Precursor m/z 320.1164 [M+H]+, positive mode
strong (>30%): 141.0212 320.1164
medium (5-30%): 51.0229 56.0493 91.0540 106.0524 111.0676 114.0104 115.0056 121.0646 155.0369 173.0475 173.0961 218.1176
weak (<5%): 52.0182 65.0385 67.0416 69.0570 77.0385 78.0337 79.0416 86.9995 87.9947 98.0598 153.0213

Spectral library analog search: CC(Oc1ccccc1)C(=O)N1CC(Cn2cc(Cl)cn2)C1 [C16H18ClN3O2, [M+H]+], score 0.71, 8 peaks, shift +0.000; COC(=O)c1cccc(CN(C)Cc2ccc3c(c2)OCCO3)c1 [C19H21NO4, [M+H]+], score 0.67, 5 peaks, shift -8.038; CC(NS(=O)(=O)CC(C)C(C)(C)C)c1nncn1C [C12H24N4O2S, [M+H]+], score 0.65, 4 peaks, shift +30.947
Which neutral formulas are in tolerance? C7H20ClFN7O2P (+0.8 ppm), C9H18ClN9S (-1.0 ppm), C16H18ClN3O2 (+1.2 ppm), C11H23F2NO3S2 (+1.2 ppm), C12H19FN3O4P (-1.9 ppm); 25 CHNOPSFCl formulas within 5 ppm
Molecular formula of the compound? C16H18ClN3O2
State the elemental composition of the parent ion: C16H19ClN3O2+
Formula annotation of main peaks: 155.0369 C7H8ClN2+; 141.0212 C6H6ClN2+; 115.0056 C4H4ClN2+; 114.0104 C5H5ClN+; 56.0493 C3H6N+
Which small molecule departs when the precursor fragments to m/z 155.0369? C9H11NO2
RDBE: 9
Substructures: amide, benzene ring, pyrazole, aryl chloride
Deduced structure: Cc1cccc(OCC(=O)N2CC(Cn3cc(Cl)cn3)C2)c1
Instrument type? Orbitrap ID-X, MSn scans merged into one pseudo-MS2
Which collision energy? merged NCE 20/40/45/60
